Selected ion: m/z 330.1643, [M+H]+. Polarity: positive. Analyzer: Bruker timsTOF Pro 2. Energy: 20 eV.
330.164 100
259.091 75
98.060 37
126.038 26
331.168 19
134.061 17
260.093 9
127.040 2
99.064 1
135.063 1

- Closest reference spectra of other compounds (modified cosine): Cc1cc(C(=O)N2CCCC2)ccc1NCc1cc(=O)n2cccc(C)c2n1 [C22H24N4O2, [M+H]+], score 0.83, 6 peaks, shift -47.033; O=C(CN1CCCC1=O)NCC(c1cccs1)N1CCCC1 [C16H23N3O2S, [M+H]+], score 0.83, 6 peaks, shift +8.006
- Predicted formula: C18H23N3OS
- Annotate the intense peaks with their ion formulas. 259.091 C14H15N2OS+, 134.061 C8H8NO+, 126.038 C6H8NS+, 98.060 C5H8NO+
- Library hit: N-[(2-ethyl-1,3-thiazol-4-yl)methyl]-2-methyl-4-(pyrrolidine-1-carbonyl)aniline
- Canonical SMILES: CCc1nc(CNc2ccc(C(=O)N3CCCC3)cc2C)cs1
